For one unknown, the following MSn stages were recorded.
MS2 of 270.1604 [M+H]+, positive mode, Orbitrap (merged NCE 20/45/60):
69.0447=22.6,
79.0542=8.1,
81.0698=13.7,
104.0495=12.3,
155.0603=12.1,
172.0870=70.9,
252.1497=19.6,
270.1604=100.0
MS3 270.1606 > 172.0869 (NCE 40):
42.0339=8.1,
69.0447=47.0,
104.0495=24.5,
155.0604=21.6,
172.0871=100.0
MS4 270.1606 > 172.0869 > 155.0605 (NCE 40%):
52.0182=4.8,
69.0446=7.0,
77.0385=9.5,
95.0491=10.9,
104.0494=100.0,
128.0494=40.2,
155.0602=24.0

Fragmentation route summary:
C16H20N3O+ -(C6H10O)-> C10H10N3+ -(H3N)-> C10H7N2+
Give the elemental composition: C16H19N3O. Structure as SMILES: OC1CCCCC1Nc1ccnc(-c2ccccc2)n1.
